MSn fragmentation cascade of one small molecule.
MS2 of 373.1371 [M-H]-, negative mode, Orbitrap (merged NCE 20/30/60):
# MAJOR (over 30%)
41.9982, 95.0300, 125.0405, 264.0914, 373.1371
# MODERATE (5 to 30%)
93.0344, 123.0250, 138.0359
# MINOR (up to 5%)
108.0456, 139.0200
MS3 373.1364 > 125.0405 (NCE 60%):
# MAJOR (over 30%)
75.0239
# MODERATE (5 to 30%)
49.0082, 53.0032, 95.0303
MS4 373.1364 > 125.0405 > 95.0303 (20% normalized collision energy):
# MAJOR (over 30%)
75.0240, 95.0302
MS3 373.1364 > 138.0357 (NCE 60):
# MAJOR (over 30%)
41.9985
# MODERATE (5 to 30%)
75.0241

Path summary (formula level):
C20H19F2N2O3- -(C13H13FN2O2)-> C7H6FO- -(CH2O)-> C6H4F-
C20H19F2N2O3- -(C13H14FNO2)-> C7H5FNO-
formula: C20H20F2N2O3
smiles: O=C(NOCc1ccc(F)cc1)C1CCCN(C(=O)c2ccc(F)cc2)C1
